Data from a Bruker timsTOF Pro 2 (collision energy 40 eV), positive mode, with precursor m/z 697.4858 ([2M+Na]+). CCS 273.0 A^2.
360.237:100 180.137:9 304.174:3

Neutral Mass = 337.2478
Formula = C17H31N5O2
Fragments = 360.237 C17H31N5NaO2+, 304.174 C13H23N5NaO2+, 180.137 C9H19NNaO+
Name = 3-[(1-tert-butyl-1H-1,2,4-triazol-5-yl)methyl]-1-[(1-hydroxycycloheptyl)methyl]-1-methylurea
Smiles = CN(CC1(O)CCCCCC1)C(=O)NCc1ncnn1C(C)(C)C
